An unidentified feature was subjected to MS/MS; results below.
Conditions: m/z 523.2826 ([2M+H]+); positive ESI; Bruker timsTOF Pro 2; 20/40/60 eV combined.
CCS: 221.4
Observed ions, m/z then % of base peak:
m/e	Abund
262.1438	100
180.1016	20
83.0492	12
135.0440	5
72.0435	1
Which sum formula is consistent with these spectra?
C15H19NO3
Anyone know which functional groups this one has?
ester, amide, benzene ring
What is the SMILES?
Cc1ccc(C(=O)N(C)C)cc1OC(=O)C1CC1C
